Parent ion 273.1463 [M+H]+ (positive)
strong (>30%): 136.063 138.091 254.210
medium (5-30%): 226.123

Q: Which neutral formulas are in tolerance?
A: C13H16N6O (+1.7 ppm), C12H20F4O2 (-3.4 ppm), C8H22FN4O3P (-8.6 ppm), C9H22ClFN4O2 (-9.2 ppm); 19 CHNOPSFCl formulas within 10 ppm
Q: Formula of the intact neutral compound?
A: C13H16N6O
Q: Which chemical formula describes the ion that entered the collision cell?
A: C13H17N6O+
Q: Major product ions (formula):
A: 138.091 C8H12NO+, 136.063 C5H6N5+
Q: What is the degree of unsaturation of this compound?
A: 9
Q: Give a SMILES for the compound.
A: N1C(=O)CCC(Nc2nccn3cnnc23)C12CCC2
Q: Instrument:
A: Bruker timsTOF Pro 2
Q: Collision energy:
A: 20 eV
Q: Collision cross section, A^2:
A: 181.5
